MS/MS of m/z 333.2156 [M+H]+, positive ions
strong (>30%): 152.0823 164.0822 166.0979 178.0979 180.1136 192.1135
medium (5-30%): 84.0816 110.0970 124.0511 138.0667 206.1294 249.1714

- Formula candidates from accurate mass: C14H28F4N2O2 (-1.1 ppm), C15H24N8O (+3.1 ppm), C15H32N4S2 (+4.5 ppm); 17 CHNOPSFCl formulas within 10 ppm
- Formula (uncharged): C15H24N8O
- Note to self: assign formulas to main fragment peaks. 180.1136 C9H14N3O+; 164.0822 C8H10N3O+; 152.0823 C7H10N3O+
- SMILES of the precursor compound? N1(c2nccc(OCC)n2)CCCN(C(C)c2nnnn2C)CC1
- Which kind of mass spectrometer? Bruker timsTOF Pro 2
- Energy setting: 40 eV
- CCS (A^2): 175.8
